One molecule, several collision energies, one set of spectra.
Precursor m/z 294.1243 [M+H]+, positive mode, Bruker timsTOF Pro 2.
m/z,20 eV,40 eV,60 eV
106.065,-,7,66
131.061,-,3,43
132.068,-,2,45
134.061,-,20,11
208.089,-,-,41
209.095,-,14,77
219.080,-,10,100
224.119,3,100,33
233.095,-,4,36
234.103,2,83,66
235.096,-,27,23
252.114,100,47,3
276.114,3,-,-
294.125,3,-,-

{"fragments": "252.114 C15H14N3O+; 234.103 C15H12N3+; 224.119 C14H14N3+; 208.089 C13H10N3+; 134.061 C8H8NO+; 131.061 C8H7N2+; 106.065 C7H8N+", "formula": "C17H15N3O2", "smiles": "CC(=O)Nc1cc(C)ccc1-c1nc2ccccc2nc1O"}
